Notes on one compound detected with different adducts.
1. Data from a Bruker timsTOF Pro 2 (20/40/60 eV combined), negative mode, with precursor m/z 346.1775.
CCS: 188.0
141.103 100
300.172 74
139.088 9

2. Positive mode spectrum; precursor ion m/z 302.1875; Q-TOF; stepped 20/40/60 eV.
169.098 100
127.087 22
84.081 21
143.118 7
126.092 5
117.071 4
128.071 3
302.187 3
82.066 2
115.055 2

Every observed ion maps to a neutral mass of 301.1793 from 346.1775 as [M+HCOO]-; 301.1802 from 302.1875 as [M+H]+.
- Write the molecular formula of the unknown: C17H23N3O2
- What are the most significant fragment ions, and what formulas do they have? from the [M+H]+ precursor, 169.098 C8H13N2O2+, 143.118 C7H15N2O+, 127.087 C6H11N2O+, 126.092 C7H12NO+, 84.081 C5H10N+
- Assigned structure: CC(=O)NC1CCCN(C(=O)NC2CC2c2ccccc2)C1
